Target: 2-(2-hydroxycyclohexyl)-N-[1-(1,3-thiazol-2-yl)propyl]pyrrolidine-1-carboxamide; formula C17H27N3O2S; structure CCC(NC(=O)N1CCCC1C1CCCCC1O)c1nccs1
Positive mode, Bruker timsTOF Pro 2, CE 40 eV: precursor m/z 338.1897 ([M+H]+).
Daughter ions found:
# BIG PEAKS, 30-100%
126.0378 [C6H8NS+], 152.1443 [C10H18N+], 170.1548 [C10H20NO+]
# MID-SIZE PEAKS, 5-30%
70.0661 [C4H8N+], 98.0067 [C4H4NS+], 114.0558, 169.0437 [C7H9N2OS+]
# SMALL PEAKS, 0-5%
135.1178 [C10H15+]
